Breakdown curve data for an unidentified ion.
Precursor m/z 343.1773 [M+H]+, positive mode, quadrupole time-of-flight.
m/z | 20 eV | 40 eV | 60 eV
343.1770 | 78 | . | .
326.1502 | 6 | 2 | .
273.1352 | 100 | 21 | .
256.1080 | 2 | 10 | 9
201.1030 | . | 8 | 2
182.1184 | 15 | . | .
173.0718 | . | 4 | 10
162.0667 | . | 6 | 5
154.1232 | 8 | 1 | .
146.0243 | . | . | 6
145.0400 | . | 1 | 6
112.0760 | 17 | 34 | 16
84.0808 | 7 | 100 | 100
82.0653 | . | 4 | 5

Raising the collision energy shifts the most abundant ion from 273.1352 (C14H17N4O2+) to 84.0808 (C5H10N+).
formula: C18H22N4O3
smiles: NC(=O)c1ccc(-c2noc(C3CCCN(C(=O)CCC)C3)n2)cc1
name: 4-[5-(1-butanoylpiperidin-3-yl)-1,2,4-oxadiazol-3-yl]benzamide
